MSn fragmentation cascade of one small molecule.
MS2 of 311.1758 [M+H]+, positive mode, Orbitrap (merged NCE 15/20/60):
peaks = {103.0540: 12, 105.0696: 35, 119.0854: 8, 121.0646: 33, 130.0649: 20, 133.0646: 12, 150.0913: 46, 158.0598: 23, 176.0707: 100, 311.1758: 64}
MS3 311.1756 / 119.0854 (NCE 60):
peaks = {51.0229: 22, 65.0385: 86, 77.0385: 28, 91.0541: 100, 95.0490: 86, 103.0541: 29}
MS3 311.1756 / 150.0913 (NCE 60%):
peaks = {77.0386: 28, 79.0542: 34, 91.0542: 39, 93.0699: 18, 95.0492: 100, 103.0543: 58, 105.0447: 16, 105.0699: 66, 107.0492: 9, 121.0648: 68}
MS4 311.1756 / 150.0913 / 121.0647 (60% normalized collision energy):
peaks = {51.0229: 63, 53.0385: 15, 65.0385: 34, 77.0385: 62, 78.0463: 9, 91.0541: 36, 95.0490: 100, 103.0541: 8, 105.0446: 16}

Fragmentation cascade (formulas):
C19H23N2O2+, minus C10H12N2O2 gives C9H11+
C19H23N2O2+, minus C10H11NO gives C9H12NO+, minus CH3N gives C8H9O+
Provide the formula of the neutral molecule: C19H22N2O2
Molecular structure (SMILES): Cc1cccc(CCNC(=O)N2CCc3ccc(O)cc3C2)c1
